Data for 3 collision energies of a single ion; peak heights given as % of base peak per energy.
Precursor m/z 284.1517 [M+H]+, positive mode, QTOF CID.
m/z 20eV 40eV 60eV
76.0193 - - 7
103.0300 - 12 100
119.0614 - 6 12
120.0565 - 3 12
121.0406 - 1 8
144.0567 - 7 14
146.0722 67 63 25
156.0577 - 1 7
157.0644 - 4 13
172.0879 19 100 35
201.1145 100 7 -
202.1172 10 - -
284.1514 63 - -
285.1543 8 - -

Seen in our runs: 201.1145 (C11H13N4+) tops the low-energy scan, 103.0300 (C6H3N2+) tops the high-energy scan.
{"fragments": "201.1145 C11H13N4+, 172.0879 C10H10N3+, 146.0722 C8H8N3+, 144.0567 C8H6N3+, 120.0565 C6H6N3+, 119.0614 C7H7N2+, 103.0300 C6H3N2+", "formula": "C15H17N5O", "smiles": "Cc1cc(CN2CCN(c3ccc(C#N)cn3)CC2)no1"}
